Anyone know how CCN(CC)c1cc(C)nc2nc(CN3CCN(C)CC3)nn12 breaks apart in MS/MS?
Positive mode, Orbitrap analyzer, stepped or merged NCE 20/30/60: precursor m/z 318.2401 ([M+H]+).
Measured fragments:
[pk 42.0337 6 <C2H4N+> / pk 70.0647 98 <C4H8N+> / pk 98.0834 8 <C5H10N2+> / pk 113.1068 92 <C6H13N2+> / pk 318.2400 100 <C16H28N7+>]
